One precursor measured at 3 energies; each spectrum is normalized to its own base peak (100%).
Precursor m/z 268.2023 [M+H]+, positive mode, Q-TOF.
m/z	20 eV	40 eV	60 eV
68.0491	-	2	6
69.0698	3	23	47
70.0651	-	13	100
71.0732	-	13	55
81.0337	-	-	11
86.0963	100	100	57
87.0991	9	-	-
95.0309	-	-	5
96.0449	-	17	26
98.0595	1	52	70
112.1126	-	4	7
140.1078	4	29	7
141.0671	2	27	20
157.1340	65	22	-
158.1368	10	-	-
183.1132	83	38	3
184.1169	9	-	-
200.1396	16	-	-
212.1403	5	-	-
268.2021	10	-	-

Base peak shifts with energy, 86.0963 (C5H12N+) first, then 70.0651 (C4H8N+) at the top of the ramp.
Q: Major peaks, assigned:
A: 200.1396 C9H18N3O2+; 183.1132 C9H15N2O2+; 157.1340 C8H17N2O+; 141.0671 C6H9N2O2+; 140.1078 C8H14NO+; 98.0595 C5H8NO+; 96.0449 C5H6NO+; 86.0963 C5H12N+
Q: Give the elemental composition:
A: C14H25N3O2
Q: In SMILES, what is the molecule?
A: CCCN1CC(CNC(=O)NC2CC2(C)C)CC1=O
